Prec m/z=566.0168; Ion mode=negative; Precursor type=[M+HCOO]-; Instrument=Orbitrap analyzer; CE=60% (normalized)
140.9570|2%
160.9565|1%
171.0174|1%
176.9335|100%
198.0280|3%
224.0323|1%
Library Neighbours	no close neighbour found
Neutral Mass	521.0191
Formula	C20H16Cl2F3N3O4S
Smiles	C1(O)C(Sc2ccc(Cl)c(Cl)c2)OC(CO)C(O)C1n1cc(-c2cc(F)c(F)c(F)c2)nn1
